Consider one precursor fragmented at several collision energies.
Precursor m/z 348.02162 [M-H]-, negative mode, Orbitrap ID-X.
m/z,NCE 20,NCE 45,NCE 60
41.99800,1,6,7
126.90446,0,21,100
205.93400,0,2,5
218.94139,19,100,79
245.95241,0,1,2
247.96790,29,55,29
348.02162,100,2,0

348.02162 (C11H15IN3O2-) dominates at low energy and 126.90446 (I-) at high energy.
1. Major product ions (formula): 247.96790 C6H7IN3-; 218.94139 C5H4IN2-; 126.90446 I-
2. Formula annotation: C11H16IN3O2
3. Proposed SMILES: C1c2[nH]c(I)nc2CCN1C(=O)OC(C)(C)C
